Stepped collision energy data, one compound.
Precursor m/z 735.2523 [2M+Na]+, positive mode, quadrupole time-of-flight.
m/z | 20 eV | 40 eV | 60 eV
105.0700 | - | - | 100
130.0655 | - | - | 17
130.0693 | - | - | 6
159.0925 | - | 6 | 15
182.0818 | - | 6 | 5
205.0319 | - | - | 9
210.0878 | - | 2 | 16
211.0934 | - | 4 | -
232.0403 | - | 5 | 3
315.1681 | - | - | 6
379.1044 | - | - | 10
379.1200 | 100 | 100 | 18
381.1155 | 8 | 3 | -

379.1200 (C18H20N4NaO2S+) rules the low-energy spectrum, and 105.0700 (C8H9+) rules the high-energy one.
fragments	379.1200 C18H20N4NaO2S+; 105.0700 C8H9+
formula	C18H20N4O2S
smiles	Cc1ccc(CS(=O)(=O)Cc2nnnn2-c2c(C)cccc2C)cc1
name	1-(2,6-dimethylphenyl)-5-{[(4-methylphenyl)methanesulfonyl]methyl}-1H-1,2,3,4-tetrazole
